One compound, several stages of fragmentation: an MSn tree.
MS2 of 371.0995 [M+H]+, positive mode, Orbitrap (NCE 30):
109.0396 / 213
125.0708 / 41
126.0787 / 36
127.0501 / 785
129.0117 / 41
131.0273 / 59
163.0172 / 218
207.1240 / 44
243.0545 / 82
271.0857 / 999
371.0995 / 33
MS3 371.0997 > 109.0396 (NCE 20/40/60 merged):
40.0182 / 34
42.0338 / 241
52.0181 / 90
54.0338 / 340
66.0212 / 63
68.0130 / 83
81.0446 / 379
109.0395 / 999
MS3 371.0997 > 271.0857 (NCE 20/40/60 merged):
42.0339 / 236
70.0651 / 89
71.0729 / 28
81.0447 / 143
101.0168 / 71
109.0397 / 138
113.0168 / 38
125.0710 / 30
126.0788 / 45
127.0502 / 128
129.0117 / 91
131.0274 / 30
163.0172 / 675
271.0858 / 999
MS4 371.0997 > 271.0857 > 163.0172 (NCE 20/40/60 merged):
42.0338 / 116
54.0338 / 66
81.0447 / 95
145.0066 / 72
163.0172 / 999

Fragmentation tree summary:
C12H18F3N4O4S+ -(C2H3F3O)-> C10H15N4O3S+
Best-fit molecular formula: C12H17F3N4O4S. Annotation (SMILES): Cn1cnc(S(=O)(=O)N2CCCN(C(=O)OCC(F)(F)F)CC2)c1.
